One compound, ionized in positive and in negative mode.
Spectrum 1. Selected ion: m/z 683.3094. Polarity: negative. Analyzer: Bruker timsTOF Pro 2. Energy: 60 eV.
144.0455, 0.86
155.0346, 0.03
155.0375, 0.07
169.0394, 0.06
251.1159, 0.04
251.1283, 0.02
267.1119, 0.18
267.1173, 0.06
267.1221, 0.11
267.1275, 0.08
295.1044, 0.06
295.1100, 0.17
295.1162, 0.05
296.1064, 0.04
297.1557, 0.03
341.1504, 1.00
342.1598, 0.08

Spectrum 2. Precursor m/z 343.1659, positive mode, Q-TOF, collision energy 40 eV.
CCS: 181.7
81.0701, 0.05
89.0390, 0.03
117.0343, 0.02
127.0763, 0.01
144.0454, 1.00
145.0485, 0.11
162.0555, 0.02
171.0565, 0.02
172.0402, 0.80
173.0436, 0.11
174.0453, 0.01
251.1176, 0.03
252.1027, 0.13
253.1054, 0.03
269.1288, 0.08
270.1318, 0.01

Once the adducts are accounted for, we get 342.1583 from 683.3094 as [2M-H]-, 342.1586 from 343.1659 as [M+H]+.
formula	C19H22N2O4
fragments	from the [M+H]+ precursor, 269.1288 C16H17N2O2+; 252.1027 C16H14NO2+; 172.0402 C10H6NO2+; 144.0454 C9H6NO+; 81.0701 C6H9+
smiles	C(C)OC(=O)C1(NC(=O)c2cc3ccccc3c(=O)[nH]2)CCCCC1
